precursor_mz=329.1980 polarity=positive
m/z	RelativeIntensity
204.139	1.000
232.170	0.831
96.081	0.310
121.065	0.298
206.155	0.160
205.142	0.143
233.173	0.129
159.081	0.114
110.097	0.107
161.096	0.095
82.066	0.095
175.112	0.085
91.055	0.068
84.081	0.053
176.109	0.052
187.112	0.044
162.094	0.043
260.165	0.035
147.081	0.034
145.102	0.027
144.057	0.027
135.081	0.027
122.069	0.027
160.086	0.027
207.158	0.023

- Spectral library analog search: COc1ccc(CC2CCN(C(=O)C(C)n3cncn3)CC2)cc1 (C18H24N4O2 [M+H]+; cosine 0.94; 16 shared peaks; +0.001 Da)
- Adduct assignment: [M+H]+
- Determine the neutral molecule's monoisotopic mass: 328.1899
- Formulas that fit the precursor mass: C15H25FN4O3 (-1.1 ppm), C18H24N4O2 (+2.4 ppm), C14H29FO7 (+3.0 ppm); 30 CHNOPSFCl formulas within 10 ppm
- Anyone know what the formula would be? C18H24N4O2
- Motif-indicating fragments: 91.055 = benzyl/tropylium; 84.081 = tetrahydropyridinium (piperidine type)
- Best-matching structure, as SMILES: COc1ccccc1CC1CCN(C(=O)C(C)n2cncn2)CC1
- Identity: 1-{4-[(2-methoxyphenyl)methyl]piperidin-1-yl}-2-(1H-1,2,4-triazol-1-yl)propan-1-one
- Instrument: Bruker timsTOF Pro 2
- Energy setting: 40 eV
- CCS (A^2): 188.0
